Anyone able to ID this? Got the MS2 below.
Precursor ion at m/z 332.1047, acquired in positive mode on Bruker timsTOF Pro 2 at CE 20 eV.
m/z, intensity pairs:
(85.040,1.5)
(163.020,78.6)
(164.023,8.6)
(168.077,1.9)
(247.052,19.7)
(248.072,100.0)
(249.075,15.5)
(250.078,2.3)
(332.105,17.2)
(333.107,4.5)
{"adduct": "[M+H]+", "precursor_ion": "C16H15FN3O4+", "formula": "C16H14FN3O4", "rdbe": "11", "groups": "amide; benzene ring; morpholine; furan; aryl fluoride", "smiles": "Cc1nnc(C2COCCN2C(=O)c2cc3cc(F)ccc3o2)o1"}
